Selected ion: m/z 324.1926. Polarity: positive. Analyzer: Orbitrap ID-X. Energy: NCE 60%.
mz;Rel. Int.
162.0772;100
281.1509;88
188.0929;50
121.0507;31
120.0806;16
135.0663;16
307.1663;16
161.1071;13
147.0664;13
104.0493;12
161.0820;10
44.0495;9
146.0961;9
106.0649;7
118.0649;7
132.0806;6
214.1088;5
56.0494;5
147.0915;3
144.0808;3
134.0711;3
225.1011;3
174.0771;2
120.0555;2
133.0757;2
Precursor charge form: [M+H]+
Give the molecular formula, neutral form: C17H21N7
Structure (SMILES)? NCCn1ncc2c(N3CCN(c4ccccc4)CC3)ncnc21
